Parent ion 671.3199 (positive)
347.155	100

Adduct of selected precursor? [2M+Na]+
Elemental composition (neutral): C17H22F2N2O2
Precursor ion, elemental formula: C34H44F4N4NaO4+
In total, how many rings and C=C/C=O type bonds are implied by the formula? 7
Instrument: Bruker timsTOF Pro 2
Collision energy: 40 eV
Collision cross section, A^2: 242.1
